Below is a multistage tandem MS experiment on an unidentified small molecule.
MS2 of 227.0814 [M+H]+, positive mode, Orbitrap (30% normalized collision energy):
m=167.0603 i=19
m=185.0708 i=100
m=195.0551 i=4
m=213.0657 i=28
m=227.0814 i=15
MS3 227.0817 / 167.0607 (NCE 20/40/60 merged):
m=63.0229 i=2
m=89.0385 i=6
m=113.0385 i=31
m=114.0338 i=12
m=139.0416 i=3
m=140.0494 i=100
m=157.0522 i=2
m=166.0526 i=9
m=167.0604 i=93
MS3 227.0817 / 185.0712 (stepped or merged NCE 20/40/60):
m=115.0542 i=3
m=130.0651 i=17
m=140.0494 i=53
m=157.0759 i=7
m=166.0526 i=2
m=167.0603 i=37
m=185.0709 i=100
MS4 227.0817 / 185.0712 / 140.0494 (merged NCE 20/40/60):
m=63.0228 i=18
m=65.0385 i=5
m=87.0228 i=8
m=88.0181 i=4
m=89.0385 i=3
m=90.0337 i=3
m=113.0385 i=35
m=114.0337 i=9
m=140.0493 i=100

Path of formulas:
C13H11N2O2+, minus C2H4O2 gives C11H7N2+
C13H11N2O2+, minus C2H2O gives C11H9N2O+, minus CH3NO gives C10H6N+
- Formula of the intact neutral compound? C13H10N2O2
- Identify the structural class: Harmala alkaloids
- Classification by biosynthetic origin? Alkaloids / Tryptophan alkaloids
- Output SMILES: COC(=O)c1nccc2c1[nH]c1ccccc12
- Can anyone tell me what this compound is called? Methyl 9H-pyrido(3,4-b)indole-1-carboxylate
- Organism(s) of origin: Picrasma quassioides, Eurycoma longifolia, Ailanthus altissima, Picrasma crenata and 1 more
